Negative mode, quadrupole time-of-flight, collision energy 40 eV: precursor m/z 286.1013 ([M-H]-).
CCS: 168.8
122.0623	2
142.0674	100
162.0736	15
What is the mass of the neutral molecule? 287.1081. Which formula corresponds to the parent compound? C12H15F2N3O3. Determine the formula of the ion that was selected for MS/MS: C12H14F2N3O3-. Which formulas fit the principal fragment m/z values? 162.0736 C7H10F2NO-; 142.0674 C7H9FNO-. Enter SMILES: O=C(O)Cn1ccc(NC(=O)C2CCC(F)(F)CC2)n1.
